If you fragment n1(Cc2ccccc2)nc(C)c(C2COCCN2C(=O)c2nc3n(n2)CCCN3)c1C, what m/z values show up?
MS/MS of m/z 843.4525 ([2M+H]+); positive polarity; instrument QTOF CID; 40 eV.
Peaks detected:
big peaks [above 30% of base peak]: 194.1030 [C8H12N5O+] 236.1148 [C10H14N5O2+] 422.2305 [C22H28N7O2+] | mid-size peaks [5-30%]: 187.1241 [C12H15N2+] | small peaks [below 5%]: 187.1499
